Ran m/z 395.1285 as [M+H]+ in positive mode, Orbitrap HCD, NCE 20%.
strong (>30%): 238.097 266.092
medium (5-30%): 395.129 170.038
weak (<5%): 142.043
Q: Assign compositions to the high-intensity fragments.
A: 266.092 C15H12N3O2+; 238.097 C14H12N3O+; 170.038 C6H8N3OS+
Q: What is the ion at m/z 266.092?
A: C15H12N3O2+
Q: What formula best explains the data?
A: C19H18N6O2S
Q: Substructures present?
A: amide; benzene ring
Q: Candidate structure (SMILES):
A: CCc1nnc(NC(=O)COc2ccc(C)cc2-n2nc3ccccc3n2)s1
Q: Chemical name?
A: 2-[2-(2H-1,2,3-benzotriazol-2-yl)-4-methylphenoxy]-N-(5-ethyl-1,3,4-thiadiazol-2-yl)acetamide
